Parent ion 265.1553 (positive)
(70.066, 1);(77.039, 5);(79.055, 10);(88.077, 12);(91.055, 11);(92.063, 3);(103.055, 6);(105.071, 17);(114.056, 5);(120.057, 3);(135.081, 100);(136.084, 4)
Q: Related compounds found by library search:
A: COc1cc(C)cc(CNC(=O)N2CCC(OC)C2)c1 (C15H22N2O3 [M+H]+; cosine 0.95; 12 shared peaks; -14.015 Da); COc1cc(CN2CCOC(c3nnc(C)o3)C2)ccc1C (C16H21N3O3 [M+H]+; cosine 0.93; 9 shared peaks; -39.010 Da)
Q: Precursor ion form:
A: [M+H]+
Q: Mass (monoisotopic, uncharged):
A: 264.1474
Q: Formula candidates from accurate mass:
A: C7H20N8OS (-0.2 ppm), C14H20N2O3 (+2.4 ppm), C12H17FN6 (-7.0 ppm), C14H20F4 (-7.9 ppm); 12 CHNOPSFCl formulas within 10 ppm
Q: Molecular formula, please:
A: C14H20N2O3
Q: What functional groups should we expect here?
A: methoxy; urea; benzene ring; morpholine
Q: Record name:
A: N-[(3-methoxy-5-methylphenyl)methyl]morpholine-4-carboxamide
Q: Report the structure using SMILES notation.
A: COc1cc(C)cc(CNC(=O)N2CCOCC2)c1
Q: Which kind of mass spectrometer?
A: Bruker timsTOF Pro 2
Q: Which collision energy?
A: 40 eV
